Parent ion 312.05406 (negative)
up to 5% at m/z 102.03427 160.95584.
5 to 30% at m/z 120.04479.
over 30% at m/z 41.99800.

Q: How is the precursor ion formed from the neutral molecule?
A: [M-H]-
Q: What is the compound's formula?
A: C16H12ClN3O2
Q: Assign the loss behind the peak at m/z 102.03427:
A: C9H7ClN2O2
Q: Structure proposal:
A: O=C(NCc1nc(-c2ccc(Cl)cc2)no1)c1ccccc1
Q: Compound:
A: N-{[3-(4-chlorophenyl)-1,2,4-oxadiazol-5-yl]methyl}benzamide
Q: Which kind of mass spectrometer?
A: Orbitrap ID-X
Q: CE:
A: NCE 60
